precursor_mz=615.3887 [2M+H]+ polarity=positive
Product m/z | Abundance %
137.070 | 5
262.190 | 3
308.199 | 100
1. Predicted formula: C16H25N3O3
2. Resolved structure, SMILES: Cc1n[nH]c(C)c1CC(=O)NC(CC1CCCCC1)C(=O)O
3. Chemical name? 3-cyclohexyl-2-[2-(3,5-dimethyl-1H-pyrazol-4-yl)acetamido]propanoic acid
4. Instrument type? Bruker timsTOF Pro 2
5. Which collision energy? 40 eV
6. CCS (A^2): 254.8
